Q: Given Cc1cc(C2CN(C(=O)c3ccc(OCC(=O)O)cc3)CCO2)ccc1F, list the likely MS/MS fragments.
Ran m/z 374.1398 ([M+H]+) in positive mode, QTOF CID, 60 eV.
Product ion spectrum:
(77.039,0.03)|(92.026,0.02)|(93.034,0.18)|(109.029,0.04)
(109.045,0.04) <C7H6F+>|(121.029,1.00)|(179.034,0.19) <C9H7O4+>|(196.069,0.09)
